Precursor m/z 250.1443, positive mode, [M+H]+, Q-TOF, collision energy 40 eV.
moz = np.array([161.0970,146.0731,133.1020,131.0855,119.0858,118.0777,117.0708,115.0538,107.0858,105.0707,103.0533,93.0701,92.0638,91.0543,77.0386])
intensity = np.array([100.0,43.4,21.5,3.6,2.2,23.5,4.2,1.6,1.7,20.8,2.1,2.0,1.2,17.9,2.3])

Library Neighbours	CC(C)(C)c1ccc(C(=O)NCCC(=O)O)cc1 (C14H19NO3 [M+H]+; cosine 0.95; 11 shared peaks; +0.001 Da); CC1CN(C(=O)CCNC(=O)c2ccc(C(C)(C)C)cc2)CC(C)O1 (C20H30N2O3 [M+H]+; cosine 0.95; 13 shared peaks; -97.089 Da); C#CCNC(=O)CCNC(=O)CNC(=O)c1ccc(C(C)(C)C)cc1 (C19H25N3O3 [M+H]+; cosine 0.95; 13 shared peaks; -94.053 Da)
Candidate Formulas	C7H19N7OS (-0.6 ppm), C14H19NO3 (+2.1 ppm), C9H20ClN5O (+5.6 ppm), C8H20N5O2P (+6.3 ppm); 8 CHNOPSFCl formulas within 10 ppm
Formula	C14H19NO3
Fragments	161.0970 C11H13O+; 146.0731 C10H10O+; 133.1020 C10H13+; 118.0777 C9H10+; 117.0708 C9H9+
Diagnostic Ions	77.0386 = phenyl
Groups	carboxylic acid; amide; benzene ring
Smiles	CC(NC(=O)c1ccc(C(C)(C)C)cc1)C(=O)O
